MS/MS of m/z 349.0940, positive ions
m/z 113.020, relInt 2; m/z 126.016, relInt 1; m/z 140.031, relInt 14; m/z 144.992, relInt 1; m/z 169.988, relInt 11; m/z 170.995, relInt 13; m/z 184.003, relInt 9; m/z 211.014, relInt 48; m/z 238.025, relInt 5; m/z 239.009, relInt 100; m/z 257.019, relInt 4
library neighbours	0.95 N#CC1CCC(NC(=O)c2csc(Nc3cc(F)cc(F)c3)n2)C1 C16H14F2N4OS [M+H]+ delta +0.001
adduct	[M+H]+
formula	C16H14F2N4OS
precursor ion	C16H15F2N4OS+
groups	amide; aniline nitrogen; nitrile; benzene ring; thiazole; aryl fluoride
name	N-(2-cyanocyclopentyl)-2-[(3,5-difluorophenyl)amino]-1,3-thiazole-4-carboxamide
smiles	N#CC1CCCC1NC(=O)c1csc(Nc2cc(F)cc(F)c2)n1
instrument	Bruker timsTOF Pro 2
collision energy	40 eV
ccs	184.2
